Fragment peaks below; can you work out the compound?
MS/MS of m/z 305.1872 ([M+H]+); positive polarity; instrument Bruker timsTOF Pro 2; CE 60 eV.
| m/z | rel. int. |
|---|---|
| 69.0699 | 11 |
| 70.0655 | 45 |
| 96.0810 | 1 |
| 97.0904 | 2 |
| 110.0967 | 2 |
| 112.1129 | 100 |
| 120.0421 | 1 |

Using [M+H]+, the arithmetic 305.1872 - 1.0073 gives 304.1799 Da for M.
Against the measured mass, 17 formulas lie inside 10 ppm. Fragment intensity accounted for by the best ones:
C14H25FN2O4 +0.3 ppm, 100%
C17H24N2O3 +4.0 ppm, 99%
C15H21FN6 -4.1 ppm, 100%
No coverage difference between C17H24N2O3 and C15H21FN6 was observed; formula = C17H24N2O3 (+4.0 ppm, RDBE 7).
Fragment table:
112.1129 C7H14N+, loss of C10H11NO3
70.0655 C4H8N+, loss of C13H17NO3
69.0699 C5H9+, loss of C12H16N2O3
Portions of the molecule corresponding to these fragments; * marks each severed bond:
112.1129 *CN1CCC(C)CC1
Thus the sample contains N-(3,4-dihydro-2H-1,5-benzodioxepin-7-yl)-2-(4-methylpiperidin-1-yl)acetamide (C17H24N2O3), drawn as N(C(=O)CN1CCC(C)CC1)c1ccc2c(c1)OCCCO2.
